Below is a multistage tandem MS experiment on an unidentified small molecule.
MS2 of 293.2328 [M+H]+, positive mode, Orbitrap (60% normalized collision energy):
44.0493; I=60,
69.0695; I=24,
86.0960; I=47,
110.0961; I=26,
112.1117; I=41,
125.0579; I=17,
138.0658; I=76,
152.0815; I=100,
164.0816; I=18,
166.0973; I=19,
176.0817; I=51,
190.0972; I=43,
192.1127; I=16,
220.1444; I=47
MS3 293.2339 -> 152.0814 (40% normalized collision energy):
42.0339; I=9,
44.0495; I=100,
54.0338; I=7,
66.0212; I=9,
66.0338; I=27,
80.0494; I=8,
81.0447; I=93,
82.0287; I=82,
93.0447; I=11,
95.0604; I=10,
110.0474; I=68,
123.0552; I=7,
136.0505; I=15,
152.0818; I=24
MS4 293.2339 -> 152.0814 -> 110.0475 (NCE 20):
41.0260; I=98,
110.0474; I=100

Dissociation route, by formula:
C16H29N4O+ -(C9H19N)-> C7H10N3O+ -(C2H4N)-> C5H6N2O+
1. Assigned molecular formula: C16H28N4O
2. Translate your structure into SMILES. COc1c(C)ncnc1N1CCC(CN(C)C(C)C)CC1
